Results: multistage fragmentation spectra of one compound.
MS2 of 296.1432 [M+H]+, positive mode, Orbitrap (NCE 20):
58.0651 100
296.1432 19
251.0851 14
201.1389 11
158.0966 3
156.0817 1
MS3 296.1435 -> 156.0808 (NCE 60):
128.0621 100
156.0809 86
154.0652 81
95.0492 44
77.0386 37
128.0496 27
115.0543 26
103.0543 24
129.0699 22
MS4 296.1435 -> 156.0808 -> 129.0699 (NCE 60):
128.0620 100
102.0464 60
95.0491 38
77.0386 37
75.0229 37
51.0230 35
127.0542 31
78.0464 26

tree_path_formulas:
C14H22N3O2S+ -(C3H12N2O2S)-> C11H10N+ -(CHN)-> C10H9+
formula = C14H21N3O2S
smiles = CNS(=O)(=O)Cc1ccc2[nH]cc(CCN(C)C)c2c1
name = sumatriptan
